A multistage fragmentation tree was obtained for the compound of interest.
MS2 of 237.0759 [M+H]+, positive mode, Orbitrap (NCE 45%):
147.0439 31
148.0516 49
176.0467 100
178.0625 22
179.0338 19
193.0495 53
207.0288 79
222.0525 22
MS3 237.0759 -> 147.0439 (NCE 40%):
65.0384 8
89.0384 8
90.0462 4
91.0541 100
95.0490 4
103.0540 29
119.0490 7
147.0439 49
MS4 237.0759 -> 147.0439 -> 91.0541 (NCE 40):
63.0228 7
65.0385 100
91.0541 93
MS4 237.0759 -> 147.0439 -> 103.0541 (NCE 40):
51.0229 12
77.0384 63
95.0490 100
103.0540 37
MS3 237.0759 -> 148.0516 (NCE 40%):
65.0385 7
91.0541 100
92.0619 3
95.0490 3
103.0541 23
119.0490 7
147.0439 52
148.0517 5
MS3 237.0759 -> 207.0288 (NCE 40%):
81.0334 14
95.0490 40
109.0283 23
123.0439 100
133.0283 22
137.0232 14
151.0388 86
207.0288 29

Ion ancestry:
C12H13O5+ -(C3H6O3)-> C9H7O2+ -(C2O2)-> C7H7+
C12H13O5+ -(C3H6O3)-> C9H7O2+ -(CO2)-> C8H7+
C12H13O5+ -(C3H5O3)-> C9H8O2+
C12H13O5+ -(C2H6)-> C10H7O5+
{"formula": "C12H12O5", "np_class": "Shikimates and Phenylpropanoids > Coumarins > Simple coumarins", "smiles": "COc1cc2ccc(=O)oc2c(OC)c1OC", "name": "Dimethylfraxetin"}
